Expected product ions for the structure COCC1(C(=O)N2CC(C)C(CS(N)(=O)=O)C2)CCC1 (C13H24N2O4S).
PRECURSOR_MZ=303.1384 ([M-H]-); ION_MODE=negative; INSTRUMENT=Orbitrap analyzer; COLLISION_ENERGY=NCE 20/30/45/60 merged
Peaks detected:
- +++ [above 30% of base peak]: 61.970 79.981 303.138
- ++ [5-30%]: 63.962 64.970 78.973 91.981
- + [below 5%]: 239.176
